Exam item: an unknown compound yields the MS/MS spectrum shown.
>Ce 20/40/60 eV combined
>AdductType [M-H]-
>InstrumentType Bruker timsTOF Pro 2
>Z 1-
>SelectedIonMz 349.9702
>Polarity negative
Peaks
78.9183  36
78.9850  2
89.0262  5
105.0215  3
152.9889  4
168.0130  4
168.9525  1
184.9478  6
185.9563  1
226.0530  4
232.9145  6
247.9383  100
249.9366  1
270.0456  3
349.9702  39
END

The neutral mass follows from [M-H]- as 349.9702 + 1.0073 = 350.9775 Da.
Elemental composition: C11H14BrNO5S, -0.4 ppm, RDBE 5.
Fragment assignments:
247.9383 C7H7BrNO2S-, loss of C4H6O3
226.0530 C10H12NO3S-, loss of CHBrO2
168.0130 C7H6NO2S-, loss of C4H7BrO3
89.0262 C3H5O3-, loss of C8H8BrNO2S
78.9183 Br-, loss of C11H13NO5S; bromide
Cleaved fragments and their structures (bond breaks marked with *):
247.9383 *Nc1c(Br)cccc1S(C)(=O)=O
226.0530 *c1cccc(S(C)(=O)=O)c1NCC(*)(C)O
168.0130 *Nc1c(*)cccc1S(C)(=O)=O
89.0262 *C(C)(O)C(=O)O
Compound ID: 3-[(2-bromo-6-methanesulfonylphenyl)amino]-2-hydroxy-2-methylpropanoic acid; molecular formula C11H14BrNO5S; SMILES CC(O)(CNc1c(Br)cccc1S(C)(=O)=O)C(=O)O
